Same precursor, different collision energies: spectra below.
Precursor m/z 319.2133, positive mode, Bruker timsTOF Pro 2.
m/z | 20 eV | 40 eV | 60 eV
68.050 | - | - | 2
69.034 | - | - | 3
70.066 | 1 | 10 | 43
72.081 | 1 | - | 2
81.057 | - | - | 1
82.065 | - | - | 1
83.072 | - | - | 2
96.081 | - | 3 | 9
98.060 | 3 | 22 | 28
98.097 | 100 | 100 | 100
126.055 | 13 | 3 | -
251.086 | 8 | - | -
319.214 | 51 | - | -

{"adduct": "[M+H]+", "fragments": "98.097 C6H12N+, 98.060 C5H8NO+, 70.066 C4H8N+", "formula": "C17H26N4O2", "smiles": "CN1CCCC(N2CCN(C(=O)c3ocnc3C3CC3)CC2)C1"}
